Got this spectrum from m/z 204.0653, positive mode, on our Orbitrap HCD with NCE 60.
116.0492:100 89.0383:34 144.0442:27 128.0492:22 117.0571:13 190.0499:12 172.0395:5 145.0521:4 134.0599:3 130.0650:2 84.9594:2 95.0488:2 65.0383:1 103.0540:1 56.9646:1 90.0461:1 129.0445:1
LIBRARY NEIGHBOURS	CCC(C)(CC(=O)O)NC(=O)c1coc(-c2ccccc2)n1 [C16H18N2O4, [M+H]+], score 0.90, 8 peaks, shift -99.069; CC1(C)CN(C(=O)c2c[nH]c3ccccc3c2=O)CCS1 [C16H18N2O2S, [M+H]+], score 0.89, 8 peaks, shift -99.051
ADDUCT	[M+H]+
CANDIDATE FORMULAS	C9H11F2NS (0.0 ppm), C11H9NO3 (-1.1 ppm), C6H10ClN5O (+3.1 ppm), C5H10N5O2P (+4.0 ppm)
FORMULA	C11H9NO3
PRECURSOR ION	C11H10NO3+
SMILES	COc1c(C(=O)O)cnc2ccccc12
